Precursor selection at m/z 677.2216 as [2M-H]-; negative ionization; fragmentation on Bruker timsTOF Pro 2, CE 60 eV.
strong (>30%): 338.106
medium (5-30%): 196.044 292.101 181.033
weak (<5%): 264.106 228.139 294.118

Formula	C16H21NO5S
Precursor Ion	C32H41N2O10S2-
Fragments	338.106 C16H20NO5S-, 292.101 C15H18NO3S-, 196.044 C9H10NO2S-, 181.033 C9H9O2S-
Smiles	O=C(O)C(O)C1CCN(S(=O)(=O)c2ccc3c(c2)CCC3)CC1
